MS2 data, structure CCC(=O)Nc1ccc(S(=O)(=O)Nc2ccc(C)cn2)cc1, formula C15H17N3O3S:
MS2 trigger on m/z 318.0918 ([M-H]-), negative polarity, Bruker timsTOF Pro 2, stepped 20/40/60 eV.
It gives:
mz:
92.0511 107.0618 118.0303 147.0696 148.0769 163.0872 254.1303 318.0924
Relative:
25 17 7 13 100 6 38 77
